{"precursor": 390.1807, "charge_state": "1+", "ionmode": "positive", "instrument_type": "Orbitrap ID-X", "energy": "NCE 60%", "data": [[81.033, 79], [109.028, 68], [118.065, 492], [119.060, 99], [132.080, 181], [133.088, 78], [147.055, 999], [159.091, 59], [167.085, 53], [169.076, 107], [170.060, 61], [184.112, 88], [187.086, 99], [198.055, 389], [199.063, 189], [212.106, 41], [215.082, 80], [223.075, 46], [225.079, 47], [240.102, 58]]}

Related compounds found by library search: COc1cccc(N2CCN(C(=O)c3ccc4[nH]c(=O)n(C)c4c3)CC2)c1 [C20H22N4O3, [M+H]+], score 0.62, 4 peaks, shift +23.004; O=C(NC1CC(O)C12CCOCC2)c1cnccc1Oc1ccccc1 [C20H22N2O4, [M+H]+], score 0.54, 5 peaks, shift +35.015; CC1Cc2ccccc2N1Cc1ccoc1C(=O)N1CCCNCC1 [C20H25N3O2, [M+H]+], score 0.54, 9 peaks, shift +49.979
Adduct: [M+H]+
Formula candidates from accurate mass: C21H25F2N3S (-0.8 ppm), C23H23N3O3 (-1.3 ppm), C16H28F4NO3P (-2.2 ppm), C10H28ClN9O3S (+2.5 ppm), C12H28FN5O6S (-2.6 ppm); 46 CHNOPSFCl formulas within 5 ppm
Neutral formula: C23H23N3O3
The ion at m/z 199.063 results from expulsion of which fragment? C11H15N2O
Tentative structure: CC(=O)Nc1ccc(NC(=O)c2ccoc2CN2c3ccccc3CC2C)cc1
